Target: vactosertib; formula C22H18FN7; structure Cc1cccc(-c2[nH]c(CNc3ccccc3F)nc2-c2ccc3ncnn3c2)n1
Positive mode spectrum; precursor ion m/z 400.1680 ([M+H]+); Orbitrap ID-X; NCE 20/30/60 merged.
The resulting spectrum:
s >30%	289.120 [C16H13N6+]
m 5-30%	119.060, 144.056, 145.076, 249.101
w <5%	118.065, 222.090, 247.098 [C15H11N4+], 262.109, 274.097 [C15H10N6+], 288.112 [C16H12N6+]
